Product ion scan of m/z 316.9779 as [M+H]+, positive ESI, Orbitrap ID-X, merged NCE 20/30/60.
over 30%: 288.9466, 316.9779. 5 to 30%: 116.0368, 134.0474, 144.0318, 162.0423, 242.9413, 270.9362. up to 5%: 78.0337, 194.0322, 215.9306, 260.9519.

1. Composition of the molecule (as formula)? C10H9IN2O2
2. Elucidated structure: CCOC(=O)c1cn2cc(I)ccc2n1
